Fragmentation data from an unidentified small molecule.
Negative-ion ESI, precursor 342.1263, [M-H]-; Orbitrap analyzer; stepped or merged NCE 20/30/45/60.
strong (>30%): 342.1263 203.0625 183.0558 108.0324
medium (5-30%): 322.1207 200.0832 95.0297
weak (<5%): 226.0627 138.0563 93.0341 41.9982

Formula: C18H18FN3O3
Smiles: O=C1CCCC(CC(=O)Nc2ccc(Oc3ccccc3F)nc2)N1
